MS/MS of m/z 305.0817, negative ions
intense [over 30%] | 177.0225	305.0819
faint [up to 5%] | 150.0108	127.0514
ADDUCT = [M-H]-
CANDIDATE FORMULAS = C10H16FN4O4P (-1.1 ppm), C14H15ClN4O2 (+2.0 ppm), C10H20ClFO7 (+2.7 ppm), C14H14F4O3 (+3.5 ppm), C8H17ClF2N4O4 (-5.4 ppm); 65 CHNOPSFCl formulas within 10 ppm
FORMULA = C14H15ClN4O2
FRAGMENTS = 177.0225 C9H6ClN2-
SMILES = n1cc(C(=O)NCCNC(C)=O)cn1-c1ccc(Cl)cc1
INSTRUMENT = Bruker timsTOF Pro 2
COLLISION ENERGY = 20 eV
CCS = 177.1
